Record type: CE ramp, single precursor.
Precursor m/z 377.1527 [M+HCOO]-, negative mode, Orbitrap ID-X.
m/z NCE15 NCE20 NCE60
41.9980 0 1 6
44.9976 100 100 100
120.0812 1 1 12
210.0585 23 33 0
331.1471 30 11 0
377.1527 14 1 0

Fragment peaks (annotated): 331.1471 C18H23N2O2S-; 210.0585 C10H12NO2S-
Predicted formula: C18H24N2O2S
Proposed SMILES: Cc1ccc(NC(=O)NCCC(CCO)c2cccs2)cc1C
